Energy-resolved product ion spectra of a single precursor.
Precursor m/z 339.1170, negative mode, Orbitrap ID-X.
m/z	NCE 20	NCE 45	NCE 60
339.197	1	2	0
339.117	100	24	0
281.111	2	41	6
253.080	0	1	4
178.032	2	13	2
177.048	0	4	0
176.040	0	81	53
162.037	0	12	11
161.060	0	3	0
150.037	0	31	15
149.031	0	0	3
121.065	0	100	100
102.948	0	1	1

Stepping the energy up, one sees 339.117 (C19H19N2O2S-) lose its lead to 121.065 (C8H9O-).
1. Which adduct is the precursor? [M-H]-
2. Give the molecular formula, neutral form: C19H20N2O2S
3. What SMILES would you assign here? Cc1cc(C)cc(OCC(=O)Nc2sc3c(c2C#N)CCCC3)c1
